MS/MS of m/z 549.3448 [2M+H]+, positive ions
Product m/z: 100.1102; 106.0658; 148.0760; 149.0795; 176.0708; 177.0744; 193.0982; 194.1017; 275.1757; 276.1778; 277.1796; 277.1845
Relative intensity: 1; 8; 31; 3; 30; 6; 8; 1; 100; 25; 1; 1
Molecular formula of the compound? C16H22N2O2
Can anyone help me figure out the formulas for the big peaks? 275.1757 C16H23N2O2+; 193.0982 C10H13N2O2+; 176.0708 C10H10NO2+; 148.0760 C9H10NO+; 106.0658 C7H8N+
Translate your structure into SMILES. CC(=O)Nc1ccc(CC(=O)NC2CCCCC2)cc1
Assigned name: N-cyclohexyl-2-(4-acetamidophenyl)acetamide
Instrument: Bruker timsTOF Pro 2
Collision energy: 20/40/60 eV combined
Collision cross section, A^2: 242.2
